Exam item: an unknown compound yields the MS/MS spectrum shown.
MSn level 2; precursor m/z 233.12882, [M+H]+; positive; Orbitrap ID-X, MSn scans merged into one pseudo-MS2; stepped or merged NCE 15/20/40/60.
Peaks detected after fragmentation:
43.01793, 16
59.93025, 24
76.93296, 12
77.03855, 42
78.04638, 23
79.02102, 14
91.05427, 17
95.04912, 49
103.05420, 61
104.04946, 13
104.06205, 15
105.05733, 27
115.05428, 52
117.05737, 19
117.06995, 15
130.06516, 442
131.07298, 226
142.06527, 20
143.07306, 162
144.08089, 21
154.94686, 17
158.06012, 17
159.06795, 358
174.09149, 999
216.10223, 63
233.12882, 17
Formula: C13H16N2O2
Smiles: COc1ccc2[nH]cc(CCNC(C)=O)c2c1
Name: Melatonin
Reported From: Homo sapiens, Trigonella foenum-graecum and 8 more
